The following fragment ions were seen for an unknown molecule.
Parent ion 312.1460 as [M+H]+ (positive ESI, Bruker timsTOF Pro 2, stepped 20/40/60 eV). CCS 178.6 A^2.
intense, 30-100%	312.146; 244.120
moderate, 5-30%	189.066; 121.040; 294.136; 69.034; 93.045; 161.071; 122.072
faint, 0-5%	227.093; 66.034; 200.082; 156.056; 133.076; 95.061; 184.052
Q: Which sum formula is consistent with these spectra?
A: C16H17N5O2
Q: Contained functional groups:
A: amide, pyridine, pyrimidine
Q: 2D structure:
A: CN(Cc1ncccn1)C(=O)c1ccnc(NC(=O)C2CC2)c1
